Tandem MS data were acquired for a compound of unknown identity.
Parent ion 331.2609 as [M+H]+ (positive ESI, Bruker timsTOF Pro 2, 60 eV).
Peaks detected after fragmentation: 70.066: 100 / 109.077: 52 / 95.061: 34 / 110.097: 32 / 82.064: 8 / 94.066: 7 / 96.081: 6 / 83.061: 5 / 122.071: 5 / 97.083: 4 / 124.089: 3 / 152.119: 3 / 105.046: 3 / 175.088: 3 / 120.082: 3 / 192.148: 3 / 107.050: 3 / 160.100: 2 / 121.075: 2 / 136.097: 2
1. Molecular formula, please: C18H30N6
2. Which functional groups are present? tertiary amine, piperidine, pyrazole
3. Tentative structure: Cc1cnn(CCN(C)CC2CCCN(C)C2c2ccnn2C)c1
